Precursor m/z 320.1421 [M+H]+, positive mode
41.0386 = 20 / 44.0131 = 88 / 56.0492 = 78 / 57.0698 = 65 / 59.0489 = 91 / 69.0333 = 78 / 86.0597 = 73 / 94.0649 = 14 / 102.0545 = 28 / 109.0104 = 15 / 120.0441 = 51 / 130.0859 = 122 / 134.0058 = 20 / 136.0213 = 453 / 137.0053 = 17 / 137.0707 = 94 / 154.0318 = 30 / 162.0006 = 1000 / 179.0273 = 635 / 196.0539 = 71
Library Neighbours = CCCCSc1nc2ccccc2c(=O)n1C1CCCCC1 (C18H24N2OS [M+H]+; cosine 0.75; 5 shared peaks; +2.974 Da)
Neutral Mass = 319.1354
Candidate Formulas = C13H25ClF3NS (0.0 ppm), C16H21N3O2S (-2.0 ppm), C17H22NO3P (+3.4 ppm), C12H24ClF2NO4 (-4.3 ppm); 22 CHNOPSFCl formulas within 5 ppm
Formula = C16H21N3O2S
Precursor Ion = C16H22N3O2S+
Diagnostic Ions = 57.0698 = butyl cation
Groups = amide; aniline nitrogen; benzene ring
Smiles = CC(C)(C)NC(=O)c1ccc(NC(=S)NC(=O)C2CC2)cc1
Instrument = Orbitrap ID-X
Collision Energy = NCE 60
